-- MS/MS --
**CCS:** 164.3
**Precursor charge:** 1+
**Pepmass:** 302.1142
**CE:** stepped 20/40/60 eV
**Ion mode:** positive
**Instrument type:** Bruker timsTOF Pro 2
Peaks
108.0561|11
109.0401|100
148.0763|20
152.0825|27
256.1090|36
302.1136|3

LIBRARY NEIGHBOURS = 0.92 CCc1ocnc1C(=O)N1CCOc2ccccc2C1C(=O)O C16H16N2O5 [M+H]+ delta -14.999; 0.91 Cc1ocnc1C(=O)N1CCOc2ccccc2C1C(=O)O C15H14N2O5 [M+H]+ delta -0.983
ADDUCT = [M+H]+
NEUTRAL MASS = 301.1063
FORMULA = C15H15N3O4
FRAGMENTS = 256.1090 C14H14N3O2+, 152.0825 C7H10N3O+, 148.0763 C9H10NO+, 109.0401 C5H5N2O+, 108.0561 C5H6N3+
RDBE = 10
SMILES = Cn1ccc(C(=O)N2CCOc3ccccc3C2C(=O)O)n1
